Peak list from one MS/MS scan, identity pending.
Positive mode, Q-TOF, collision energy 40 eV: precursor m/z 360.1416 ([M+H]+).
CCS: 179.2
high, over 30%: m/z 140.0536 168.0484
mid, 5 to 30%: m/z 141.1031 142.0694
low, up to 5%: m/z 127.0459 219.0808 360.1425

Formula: C15H25N3O3S2
Smiles: Cc1nc(C(C)C)sc1C(=O)N1CCCCC1CNS(C)(=O)=O
